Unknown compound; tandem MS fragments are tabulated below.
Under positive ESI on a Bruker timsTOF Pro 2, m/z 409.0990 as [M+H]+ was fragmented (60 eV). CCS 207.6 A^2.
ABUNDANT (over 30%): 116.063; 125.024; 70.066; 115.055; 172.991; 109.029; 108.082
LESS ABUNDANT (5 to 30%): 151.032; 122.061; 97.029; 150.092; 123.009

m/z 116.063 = C9H8+. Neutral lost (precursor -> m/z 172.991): C13H17ClN2. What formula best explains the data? C19H21ClN2O4S. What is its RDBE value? 10. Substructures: amide, sulfonamide, benzene ring, pyrrolidine, furan, aryl chloride. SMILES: Cc1oc(C(=O)NC2CC2c2cccc(Cl)c2)cc1S(=O)(=O)N1CCCC1.
